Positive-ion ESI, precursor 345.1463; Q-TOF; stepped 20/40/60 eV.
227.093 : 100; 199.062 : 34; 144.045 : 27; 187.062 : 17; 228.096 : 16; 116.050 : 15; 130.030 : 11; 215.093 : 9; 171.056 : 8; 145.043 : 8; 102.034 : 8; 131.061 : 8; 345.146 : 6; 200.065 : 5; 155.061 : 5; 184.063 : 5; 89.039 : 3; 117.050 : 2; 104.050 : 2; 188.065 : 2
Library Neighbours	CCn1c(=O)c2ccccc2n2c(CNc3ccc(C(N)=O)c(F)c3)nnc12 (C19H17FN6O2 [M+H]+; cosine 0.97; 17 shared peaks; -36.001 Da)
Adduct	[M+H]+
Neutral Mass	344.1386
Candidate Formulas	C19H16N6O (+1.3 ppm), C9H22F2N8S2 (+3.9 ppm), C16H20N6OS (-8.4 ppm), C18H23F3OS (-9.1 ppm), C17H26Cl2N2O (-9.3 ppm); 70 CHNOPSFCl formulas within 10 ppm
Formula	C19H16N6O
Precursor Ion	C19H17N6O+
Groups	aniline nitrogen, nitrile, benzene ring, pyrimidine
Smiles	CCn1c(=O)c2ccccc2n2c(CNc3ccc(C#N)cc3)nnc12
Name	4-[({4-ethyl-5-oxo-4H,5H-[1,2,4]triazolo[4,3-a]quinazolin-1-yl}methyl)amino]benzonitrile
